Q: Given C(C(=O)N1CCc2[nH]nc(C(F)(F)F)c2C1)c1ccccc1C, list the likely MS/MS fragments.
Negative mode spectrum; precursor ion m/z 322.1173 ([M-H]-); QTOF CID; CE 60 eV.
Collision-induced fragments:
abundant (30-100%): 73.0075 [C6H-], 93.0139, 161.0334 [C6H4F3N2-]
less abundant (5-30%): 113.0207, 123.0358 [C6H4FN2-], 141.0274 [C6H3F2N2-], 143.0426 [C6H5F2N2-], 188.0447 [C7H5F3N3-]
